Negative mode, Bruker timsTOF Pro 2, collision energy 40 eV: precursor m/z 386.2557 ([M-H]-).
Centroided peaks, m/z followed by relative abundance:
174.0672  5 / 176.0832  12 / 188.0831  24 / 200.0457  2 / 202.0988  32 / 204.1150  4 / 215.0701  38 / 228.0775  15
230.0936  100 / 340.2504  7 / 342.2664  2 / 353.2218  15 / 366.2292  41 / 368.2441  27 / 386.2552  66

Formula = C21H33N5O2
Fragments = 368.2441 C21H30N5O-, 353.2218 C20H27N5O-, 230.0936 C12H12N3O2-, 228.0775 C12H10N3O2-, 215.0701 C11H9N3O2-, 202.0988 C11H12N3O-, 188.0831 C10H10N3O-, 176.0832 C9H10N3O-
Smiles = Cc1nn(C)c2[nH]c(=O)c(CCC(=O)NCC3CCN(CC(C)C)C3)c(C)c12
